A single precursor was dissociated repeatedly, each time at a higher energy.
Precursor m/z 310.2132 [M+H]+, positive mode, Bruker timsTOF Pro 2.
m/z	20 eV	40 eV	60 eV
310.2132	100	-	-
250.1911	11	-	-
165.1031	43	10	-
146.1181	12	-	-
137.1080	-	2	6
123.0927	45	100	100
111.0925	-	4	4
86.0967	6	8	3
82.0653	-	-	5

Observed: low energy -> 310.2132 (C16H28N3O3+) base peak; high energy -> 123.0927 (C7H11N2+) base peak.
FORMULA	C16H27N3O3
SMILES	CCCC(C)(NC(=O)CCc1c(C)nn(C)c1C)C(=O)OC
NAME	methyl 2-methyl-2-[3-(1,3,5-trimethyl-1H-pyrazol-4-yl)propanamido]pentanoate
